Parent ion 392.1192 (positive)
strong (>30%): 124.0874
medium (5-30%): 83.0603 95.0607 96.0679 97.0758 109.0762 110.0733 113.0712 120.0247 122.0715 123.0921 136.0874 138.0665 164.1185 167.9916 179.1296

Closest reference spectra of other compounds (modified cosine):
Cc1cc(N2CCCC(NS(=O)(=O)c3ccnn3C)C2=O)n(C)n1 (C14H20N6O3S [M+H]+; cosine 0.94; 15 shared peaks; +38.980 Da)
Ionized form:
[M+H]+
Monoisotopic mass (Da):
391.1114
Based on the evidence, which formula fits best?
C17H18FN5O3S
Neutral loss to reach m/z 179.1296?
C8H4FNO3S
Double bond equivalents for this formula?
11
Best-matching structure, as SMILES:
Cc1cc(N2CCCC(NS(=O)(=O)c3cccc(F)c3C#N)C2=O)n(C)n1
Instrument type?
Bruker timsTOF Pro 2
Collision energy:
60 eV
CCS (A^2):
186.5
